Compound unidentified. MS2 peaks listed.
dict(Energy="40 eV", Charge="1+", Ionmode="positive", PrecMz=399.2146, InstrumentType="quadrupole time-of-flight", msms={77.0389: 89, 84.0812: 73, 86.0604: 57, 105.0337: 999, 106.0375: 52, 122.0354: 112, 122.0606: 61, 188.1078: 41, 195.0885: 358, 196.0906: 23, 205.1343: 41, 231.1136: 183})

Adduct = [M+H]+
Formula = C20H26N6O3
Smiles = CN(C)C(=O)Cn1cc(NC(=O)N2CCC(NC(=O)c3ccccc3)CC2)cn1
